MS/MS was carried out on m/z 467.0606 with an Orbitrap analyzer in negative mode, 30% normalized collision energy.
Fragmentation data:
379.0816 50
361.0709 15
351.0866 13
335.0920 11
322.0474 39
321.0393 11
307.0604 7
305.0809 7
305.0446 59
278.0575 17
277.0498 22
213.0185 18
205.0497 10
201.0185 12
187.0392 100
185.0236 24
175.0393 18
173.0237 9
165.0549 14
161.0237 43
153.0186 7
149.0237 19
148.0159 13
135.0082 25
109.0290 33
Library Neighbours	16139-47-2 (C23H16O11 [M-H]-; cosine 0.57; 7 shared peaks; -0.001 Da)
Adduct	[M-H]-
Candidate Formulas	C17H14F6N4O3S (-2.6 ppm), C23H16O11 (-3.0 ppm), C14H19Cl2FN8O3S (+3.6 ppm); 233 CHNOPSFCl formulas within 5 ppm
Formula	C23H16O11
Fragments	379.0816 C21H15O7-, 213.0185 C12H5O4-, 187.0392 C11H7O3-, 185.0236 C11H5O3-, 161.0237 C9H5O3-
Class	Organoheterocyclic compounds > Benzopyrans > 1-benzopyrans
Name	cromolyn
Smiles	O=C(O)c1cc(=O)c2c(OCC(O)COc3cccc4oc(C(=O)O)cc(=O)c34)cccc2o1
